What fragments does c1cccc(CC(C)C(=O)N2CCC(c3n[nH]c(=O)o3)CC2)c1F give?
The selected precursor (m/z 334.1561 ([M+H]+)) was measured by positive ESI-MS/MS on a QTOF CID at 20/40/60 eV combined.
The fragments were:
109.045 [100] C7H6F+
170.093 [52] C7H12N3O2+
137.077 [23] C9H10F+
334.157 [19] C17H21FN3O3+
112.076 [4] C6H10NO+
83.029 [3]
108.045 [3]
84.081 [3] C5H10N+
165.072 [2] C10H10FO+
